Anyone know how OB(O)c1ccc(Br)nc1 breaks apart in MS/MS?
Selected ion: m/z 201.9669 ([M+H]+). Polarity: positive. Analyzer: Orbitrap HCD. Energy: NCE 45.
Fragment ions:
above 30% of base peak: m/z 183.9569 [C5H4BBrNO+] / 122.0409 [C5H5BNO2+] / 78.0339 [C5H4N+]
5-30%: m/z 201.9675 [C5H6BBrNO2+]
below 5%: m/z 51.0230
